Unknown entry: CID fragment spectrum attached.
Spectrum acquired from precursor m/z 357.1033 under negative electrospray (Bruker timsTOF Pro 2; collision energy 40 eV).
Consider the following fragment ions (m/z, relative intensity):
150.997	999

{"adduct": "[M-H]-", "formula": "C17H18N4O3S", "groups": "amide, pyridine, thiophene, pyrimidine", "smiles": "Cc1cc(C)c(CNC(=O)CCn2cnc3sccc3c2=O)c(=O)[nH]1"}
